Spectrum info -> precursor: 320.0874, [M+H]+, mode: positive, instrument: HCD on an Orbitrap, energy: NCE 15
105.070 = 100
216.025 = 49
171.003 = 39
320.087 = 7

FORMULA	C17H18ClNOS
FRAGMENTS	216.025 C9H11ClNOS+; 171.003 C8H8ClS+; 105.070 C8H9+
SMILES	CC(Sc1ccc(Cl)cc1)C(=O)NC(C)c1ccccc1
